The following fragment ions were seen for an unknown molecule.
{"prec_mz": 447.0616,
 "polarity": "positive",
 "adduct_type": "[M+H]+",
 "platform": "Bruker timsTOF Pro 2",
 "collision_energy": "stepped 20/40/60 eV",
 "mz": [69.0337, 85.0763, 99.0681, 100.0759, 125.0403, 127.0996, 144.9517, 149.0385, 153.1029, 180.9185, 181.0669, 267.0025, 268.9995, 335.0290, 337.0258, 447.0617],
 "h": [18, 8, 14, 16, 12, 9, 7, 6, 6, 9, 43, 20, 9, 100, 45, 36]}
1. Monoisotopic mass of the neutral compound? 446.0537
2. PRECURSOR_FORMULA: C18H21ClFN2O4S2+
3. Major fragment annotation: 335.0290 C12H16ClN2O3S2+, 267.0025 C8H12ClN2O2S2+, 181.0669 C10H10FO2+, 127.0996 C7H13NO+, 125.0403 C7H6FO+, 100.0759 C5H10NO+, 99.0681 C5H9NO+, 69.0337 C4H5O+
4. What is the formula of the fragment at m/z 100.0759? C5H10NO+
5. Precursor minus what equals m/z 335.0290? C6H5FO
6. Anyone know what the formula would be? C18H20ClFN2O4S2
7. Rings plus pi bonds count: 9
8. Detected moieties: amide; sulfonamide; benzene ring; piperazine; thiophene; aryl fluoride; aryl chloride
9. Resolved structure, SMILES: O=C(CCCOc1ccc(F)cc1)N1CCN(S(=O)(=O)c2ccc(Cl)s2)CC1
10. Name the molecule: 1-{4-[(5-chlorothiophen-2-yl)sulfonyl]piperazin-1-yl}-4-(4-fluorophenoxy)butan-1-one
